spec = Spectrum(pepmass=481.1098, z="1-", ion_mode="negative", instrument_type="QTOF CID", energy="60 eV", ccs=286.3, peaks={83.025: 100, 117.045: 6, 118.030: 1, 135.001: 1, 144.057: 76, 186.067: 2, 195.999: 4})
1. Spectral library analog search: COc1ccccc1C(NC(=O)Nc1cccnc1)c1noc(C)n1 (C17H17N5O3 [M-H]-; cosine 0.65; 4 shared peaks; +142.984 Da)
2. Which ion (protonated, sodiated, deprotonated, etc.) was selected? [M+HCOO]-
3. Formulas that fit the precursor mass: C20H19ClF2N4O3 (+0.5 ppm), C23H20F4O2S (-1.0 ppm), C20H27ClF2O2S2 (+1.6 ppm); 287 CHNOPSFCl formulas within 10 ppm
4. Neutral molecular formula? C20H19ClF2N4O3
5. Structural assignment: COc1ccccc1C(NC(=O)NC(c1cccc(Cl)c1)C(F)F)c1noc(C)n1
